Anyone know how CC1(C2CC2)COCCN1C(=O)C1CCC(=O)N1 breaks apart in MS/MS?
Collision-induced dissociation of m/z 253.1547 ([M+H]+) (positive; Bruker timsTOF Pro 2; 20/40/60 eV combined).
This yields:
"peak_mz","Abund"
"72.045","143"
"81.070","72"
"84.045","177"
"112.113","23"
"140.107","64"
"142.123","162"
"155.082","410"
"164.106","72"
"170.118","162"
"173.093","30"
"183.076","22"
"253.155","999"
